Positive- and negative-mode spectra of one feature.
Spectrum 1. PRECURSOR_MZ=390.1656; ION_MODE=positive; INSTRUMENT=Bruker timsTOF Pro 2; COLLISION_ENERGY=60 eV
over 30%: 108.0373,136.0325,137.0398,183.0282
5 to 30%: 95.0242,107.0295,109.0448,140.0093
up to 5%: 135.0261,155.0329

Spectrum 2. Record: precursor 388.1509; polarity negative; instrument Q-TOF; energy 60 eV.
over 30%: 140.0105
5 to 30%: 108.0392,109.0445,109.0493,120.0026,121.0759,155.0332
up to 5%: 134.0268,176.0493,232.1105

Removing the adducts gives 389.1583 from 390.1656 as [M+H]+; 389.1582 from 388.1509 as [M-H]-.
- Molecular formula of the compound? C20H24FN3O2S
- Product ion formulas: from the [M-H]- precursor, 155.0332 C8H8FS-, 140.0105 C7H5FS-, 121.0759 C7H9N2-, 108.0392 C7H5F-
- Putative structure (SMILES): CSCc1cc(C(=O)NC2CCOC2c2cnn(CC3CC3)c2)ccc1F
